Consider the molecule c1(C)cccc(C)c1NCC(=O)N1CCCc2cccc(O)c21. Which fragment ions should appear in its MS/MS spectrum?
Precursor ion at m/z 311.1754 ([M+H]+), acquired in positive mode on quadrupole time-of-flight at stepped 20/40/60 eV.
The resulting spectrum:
dominant [>30%]: 134.097; 150.092 | intermediate [5-30%]: 105.070; 122.060; 79.055; 77.039; 311.176 | minor [<5%]: 103.055
CCS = 175.2
